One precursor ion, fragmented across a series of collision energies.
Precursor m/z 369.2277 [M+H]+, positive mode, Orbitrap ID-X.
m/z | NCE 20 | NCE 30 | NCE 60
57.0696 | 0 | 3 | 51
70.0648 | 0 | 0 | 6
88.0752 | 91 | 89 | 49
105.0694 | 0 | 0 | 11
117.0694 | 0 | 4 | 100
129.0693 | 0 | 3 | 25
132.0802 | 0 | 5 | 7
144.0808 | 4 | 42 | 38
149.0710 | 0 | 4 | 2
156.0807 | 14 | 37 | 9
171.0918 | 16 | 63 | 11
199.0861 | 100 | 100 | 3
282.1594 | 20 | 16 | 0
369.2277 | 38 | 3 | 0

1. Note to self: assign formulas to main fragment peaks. 282.1594 C17H20N3O+; 171.0918 C11H11N2+; 156.0807 C11H10N+; 144.0808 C10H10N+; 129.0693 C10H9+; 117.0694 C9H9+; 105.0694 C8H9+; 88.0752 C4H10NO+
2. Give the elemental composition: C21H28N4O2
3. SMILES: Cc1ccc(C(CNc2oc(C(C)(C)C)nc2C#N)N2CCOCC2)cc1
